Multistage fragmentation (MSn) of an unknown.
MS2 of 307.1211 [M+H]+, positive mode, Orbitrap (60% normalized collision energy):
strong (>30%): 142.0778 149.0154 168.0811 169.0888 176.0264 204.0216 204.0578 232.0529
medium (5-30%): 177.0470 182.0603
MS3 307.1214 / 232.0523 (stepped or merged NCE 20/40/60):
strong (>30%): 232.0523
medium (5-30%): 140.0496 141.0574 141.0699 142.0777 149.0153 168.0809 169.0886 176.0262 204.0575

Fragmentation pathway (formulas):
C16H20ClN2O2+, minus C3H9NO gives C13H11ClNO+
Write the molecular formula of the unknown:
C16H19ClN2O2
Which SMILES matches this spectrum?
CCn1cc(-c2ccc(Cl)cc2)cc1C(=O)NCCOC
